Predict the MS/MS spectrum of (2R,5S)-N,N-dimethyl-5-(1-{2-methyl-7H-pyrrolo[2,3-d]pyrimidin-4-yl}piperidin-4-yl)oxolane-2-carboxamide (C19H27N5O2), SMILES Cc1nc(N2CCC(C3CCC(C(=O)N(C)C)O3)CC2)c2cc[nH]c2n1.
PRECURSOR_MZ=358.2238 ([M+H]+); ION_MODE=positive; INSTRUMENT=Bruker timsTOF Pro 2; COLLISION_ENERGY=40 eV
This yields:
132.0563 7 C7H6N3+
149.0822 6 C7H9N4+
161.0827 100 C8H9N4+
175.0984 12 C9H11N4+
187.1041 3
257.1764 15 C15H21N4+
285.1718 88 C16H21N4O+
358.2244 54 C19H28N5O2+
Collision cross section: 180.8
